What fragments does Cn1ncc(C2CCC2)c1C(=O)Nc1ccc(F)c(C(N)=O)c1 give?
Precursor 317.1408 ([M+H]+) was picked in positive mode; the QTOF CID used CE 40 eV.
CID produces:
(95.0610,105)
(109.0403,165)
(109.0767,202)
(133.0766,146)
(135.0558,323)
(135.0922,230)
(161.0711,80)
(164.0148,376)
(230.0730,999)
(246.0680,363)
(258.0682,115)
(272.0836,140)
